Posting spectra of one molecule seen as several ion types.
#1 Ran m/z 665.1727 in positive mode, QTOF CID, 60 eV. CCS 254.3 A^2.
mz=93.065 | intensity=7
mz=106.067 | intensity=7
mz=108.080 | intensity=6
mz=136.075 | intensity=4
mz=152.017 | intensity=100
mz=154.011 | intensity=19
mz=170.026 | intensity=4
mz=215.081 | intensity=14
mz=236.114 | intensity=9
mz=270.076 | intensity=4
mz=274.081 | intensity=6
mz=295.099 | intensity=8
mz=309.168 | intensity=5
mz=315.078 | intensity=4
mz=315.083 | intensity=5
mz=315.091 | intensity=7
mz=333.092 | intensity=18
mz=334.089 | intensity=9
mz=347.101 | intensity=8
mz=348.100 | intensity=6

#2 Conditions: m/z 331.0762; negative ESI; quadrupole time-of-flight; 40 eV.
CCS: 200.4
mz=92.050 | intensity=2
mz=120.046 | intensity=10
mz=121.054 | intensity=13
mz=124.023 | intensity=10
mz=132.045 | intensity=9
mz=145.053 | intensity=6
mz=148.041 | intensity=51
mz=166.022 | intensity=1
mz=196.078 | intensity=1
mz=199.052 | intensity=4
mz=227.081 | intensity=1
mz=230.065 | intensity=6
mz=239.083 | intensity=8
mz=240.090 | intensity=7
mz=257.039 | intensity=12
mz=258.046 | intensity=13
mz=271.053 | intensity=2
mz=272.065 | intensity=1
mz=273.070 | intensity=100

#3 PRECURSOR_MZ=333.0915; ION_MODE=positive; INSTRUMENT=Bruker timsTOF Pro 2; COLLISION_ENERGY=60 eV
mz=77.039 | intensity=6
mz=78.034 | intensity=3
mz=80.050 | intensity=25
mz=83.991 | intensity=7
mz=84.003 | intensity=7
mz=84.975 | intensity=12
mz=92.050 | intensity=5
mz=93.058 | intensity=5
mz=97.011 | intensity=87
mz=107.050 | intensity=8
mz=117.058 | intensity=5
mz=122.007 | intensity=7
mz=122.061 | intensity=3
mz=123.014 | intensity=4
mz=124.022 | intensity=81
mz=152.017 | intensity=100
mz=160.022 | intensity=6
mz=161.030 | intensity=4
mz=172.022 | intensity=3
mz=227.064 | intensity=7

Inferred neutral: 332.0827 from 665.1727 as [2M+H]+; 332.0835 from 331.0762 as [M-H]-; 332.0842 from 333.0915 as [M+H]+
Q: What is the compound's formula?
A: C16H16N2O4S
Q: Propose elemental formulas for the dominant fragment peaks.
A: from the [M+H]+ precursor, 227.064 C13H11N2S+; 152.017 C7H6NOS+; 124.022 C6H6NS+; 122.007 C6H4NS+; 107.050 C7H7O+
Q: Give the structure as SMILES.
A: Cc1cc(OCC(=O)O)ccc1NC(=O)c1csc(C2CC2)n1
